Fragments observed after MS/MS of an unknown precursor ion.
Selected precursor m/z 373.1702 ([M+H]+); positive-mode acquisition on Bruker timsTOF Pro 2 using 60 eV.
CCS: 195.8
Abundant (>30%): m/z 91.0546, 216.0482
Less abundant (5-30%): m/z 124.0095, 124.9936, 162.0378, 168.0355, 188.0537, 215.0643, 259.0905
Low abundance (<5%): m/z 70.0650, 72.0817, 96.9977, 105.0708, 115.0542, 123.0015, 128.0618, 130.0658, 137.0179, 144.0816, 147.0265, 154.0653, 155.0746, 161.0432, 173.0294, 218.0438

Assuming [M+H]+, what neutral mass results? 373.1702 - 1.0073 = 372.1629 Da.
Within 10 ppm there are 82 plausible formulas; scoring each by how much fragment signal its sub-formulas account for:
C16H25FN4O3S -0.6 ppm, 64%
C10H26FN8O2PS +2.2 ppm, 91%
C19H24N4O2S +2.5 ppm, 91%
C11H20N10O5 +3.0 ppm, 81%
Fragment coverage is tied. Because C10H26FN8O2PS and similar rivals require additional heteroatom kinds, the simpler C19H24N4O2S is chosen (+2.5 ppm; RDBE 10).
Here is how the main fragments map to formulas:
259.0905 C14H15N2OS+, loss of C5H10N2O
216.0482 C12H10NOS+, loss of C7H15N3O
215.0643 C12H11N2S+, loss of C7H14N2O2
188.0537 C11H10NS+, loss of C8H15N3O2
168.0355 C7H8N2OS+, loss of C12H17N2O
124.0095 C5H4N2S+, loss of C14H21N2O2
91.0546 C7H7+, loss of C12H18N4O2S; benzyl/tropylium
We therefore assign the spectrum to CN1CCN(CCNC(=O)c2csc(CCc3ccccc3)n2)CC1=O, a compound of formula C19H24N4O2S.
